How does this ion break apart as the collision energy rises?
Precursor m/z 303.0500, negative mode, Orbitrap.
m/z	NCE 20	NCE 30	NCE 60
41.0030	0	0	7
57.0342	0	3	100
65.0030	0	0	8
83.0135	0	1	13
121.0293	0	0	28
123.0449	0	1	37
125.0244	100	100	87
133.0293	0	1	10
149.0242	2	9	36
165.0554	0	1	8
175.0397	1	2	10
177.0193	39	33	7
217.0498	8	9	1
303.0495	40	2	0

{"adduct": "[M-H]-", "fragments": "177.0193 C9H5O4-; 149.0242 C8H5O3-; 125.0244 C6H5O3-; 123.0449 C7H7O2-; 121.0293 C7H5O2-", "formula": "C15H12O7", "np_class": "Shikimates and Phenylpropanoids; Flavonoids; Dihydroflavonols", "smiles": "c1(O)cc(O)cc2c1C(=O)C(O)C(c1c(O)cccc1O)O2", "main_genus": "Scutellaria"}
